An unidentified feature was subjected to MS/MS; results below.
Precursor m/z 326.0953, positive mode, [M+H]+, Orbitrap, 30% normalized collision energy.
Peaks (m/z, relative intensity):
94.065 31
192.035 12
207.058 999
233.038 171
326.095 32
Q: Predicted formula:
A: C17H15N3O2S
Q: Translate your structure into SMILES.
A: c1cc(-c2csc(NC(=O)Nc3ccccc3)n2)ccc1OC
Q: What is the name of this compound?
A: 1-(4-(4-methoxyphenyl)thiazol-2-yl)-3-phenylurea
